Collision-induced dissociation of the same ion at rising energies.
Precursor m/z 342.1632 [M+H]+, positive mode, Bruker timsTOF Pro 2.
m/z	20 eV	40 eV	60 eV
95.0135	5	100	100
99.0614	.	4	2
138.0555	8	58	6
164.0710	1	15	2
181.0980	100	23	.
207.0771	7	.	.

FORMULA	C16H21F2N3O3
NAME	N-(4,4-difluorocyclohexyl)-4-(furan-2-carbonyl)piperazine-1-carboxamide
SMILES	O=C(NC1CCC(F)(F)CC1)N1CCN(C(=O)c2ccco2)CC1
